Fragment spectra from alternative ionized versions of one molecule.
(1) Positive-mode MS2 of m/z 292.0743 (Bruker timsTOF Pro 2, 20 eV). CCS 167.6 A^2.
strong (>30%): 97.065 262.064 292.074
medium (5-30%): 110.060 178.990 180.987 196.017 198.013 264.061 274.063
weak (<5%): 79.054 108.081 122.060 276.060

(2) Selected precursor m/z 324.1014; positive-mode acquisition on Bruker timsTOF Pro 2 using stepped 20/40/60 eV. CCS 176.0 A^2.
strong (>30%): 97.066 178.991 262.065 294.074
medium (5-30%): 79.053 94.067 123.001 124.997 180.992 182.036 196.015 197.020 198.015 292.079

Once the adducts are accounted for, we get 323.0932 from 292.0743 as [M+H-CH3OH]+, 323.0941 from 324.1014 as [M+H]+.
Neutral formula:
C16H18ClNO4
List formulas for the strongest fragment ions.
from the [M+H]+ precursor, 292.079 C15H15ClNO3+, 262.065 C14H13ClNO2+, 178.991 C9H4ClO2+, 123.001 C7H4Cl+, 97.066 C6H9O+
What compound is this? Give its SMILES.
COC1(CNC(=O)c2cc3cc(Cl)ccc3o2)CCOCC1
